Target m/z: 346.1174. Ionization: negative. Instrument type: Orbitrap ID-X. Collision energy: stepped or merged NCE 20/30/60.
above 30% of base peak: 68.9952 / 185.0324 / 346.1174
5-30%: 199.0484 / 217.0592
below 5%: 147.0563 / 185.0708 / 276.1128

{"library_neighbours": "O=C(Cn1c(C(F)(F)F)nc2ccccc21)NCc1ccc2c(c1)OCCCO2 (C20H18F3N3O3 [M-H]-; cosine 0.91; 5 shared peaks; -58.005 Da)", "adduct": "[M-H]-", "formula": "C18H16F3N3O", "precursor_ion": "C18H15F3N3O-", "fragments": "199.0484 C9H6F3N2-, 185.0324 C8H4F3N2-, 68.9952 CF3-", "smiles": "Cc1cc(C)cc(NC(=O)Cn2c(C(F)(F)F)nc3ccccc32)c1"}
